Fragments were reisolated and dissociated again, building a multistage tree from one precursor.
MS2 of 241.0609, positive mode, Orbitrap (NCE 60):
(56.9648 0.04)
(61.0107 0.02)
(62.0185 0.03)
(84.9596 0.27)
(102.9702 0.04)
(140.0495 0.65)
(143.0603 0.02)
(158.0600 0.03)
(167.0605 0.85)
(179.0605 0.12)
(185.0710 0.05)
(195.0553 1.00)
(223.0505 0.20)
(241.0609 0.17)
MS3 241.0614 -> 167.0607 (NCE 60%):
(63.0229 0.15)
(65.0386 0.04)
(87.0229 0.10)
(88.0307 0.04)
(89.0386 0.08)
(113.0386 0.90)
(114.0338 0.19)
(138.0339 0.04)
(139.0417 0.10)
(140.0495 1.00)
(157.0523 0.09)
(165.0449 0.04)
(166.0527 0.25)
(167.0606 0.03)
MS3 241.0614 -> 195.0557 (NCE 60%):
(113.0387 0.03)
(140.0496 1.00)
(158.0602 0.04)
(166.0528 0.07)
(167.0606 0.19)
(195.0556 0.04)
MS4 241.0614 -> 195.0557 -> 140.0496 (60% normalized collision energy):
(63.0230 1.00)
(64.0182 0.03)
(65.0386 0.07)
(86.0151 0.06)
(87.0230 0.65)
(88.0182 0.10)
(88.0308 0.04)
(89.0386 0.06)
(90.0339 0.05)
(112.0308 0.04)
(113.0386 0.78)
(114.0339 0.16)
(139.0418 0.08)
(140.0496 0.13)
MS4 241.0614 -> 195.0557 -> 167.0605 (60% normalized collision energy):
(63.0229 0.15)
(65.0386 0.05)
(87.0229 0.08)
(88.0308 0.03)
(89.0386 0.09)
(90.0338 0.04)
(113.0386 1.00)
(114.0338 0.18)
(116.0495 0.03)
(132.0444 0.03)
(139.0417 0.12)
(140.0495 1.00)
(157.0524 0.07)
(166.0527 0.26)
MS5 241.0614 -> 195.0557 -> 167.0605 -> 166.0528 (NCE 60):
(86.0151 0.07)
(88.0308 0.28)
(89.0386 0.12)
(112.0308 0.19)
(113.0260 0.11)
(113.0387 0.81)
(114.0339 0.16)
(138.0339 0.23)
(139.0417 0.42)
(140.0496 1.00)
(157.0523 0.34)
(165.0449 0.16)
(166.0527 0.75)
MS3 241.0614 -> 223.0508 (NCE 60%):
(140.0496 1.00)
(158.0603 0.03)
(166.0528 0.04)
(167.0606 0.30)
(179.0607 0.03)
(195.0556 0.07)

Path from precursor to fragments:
C13H9N2O3+ -(C2H2O3)-> C11H7N2+
C13H9N2O3+ -(CH2O2)-> C12H7N2O+ -(C2HNO)-> C10H6N+
C13H9N2O3+ -(CH2O2)-> C12H7N2O+ -(CO)-> C11H7N2+ -(H)-> C11H6N2+
C13H9N2O3+ -(H2O)-> C13H7N2O2+
{"adduct": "[M+H]+", "formula": "C13H8N2O3", "smiles": "O=C(O)c1c[nH]c2c(ccc3cccnc32)c1=O", "name": "1,4-DPCA"}
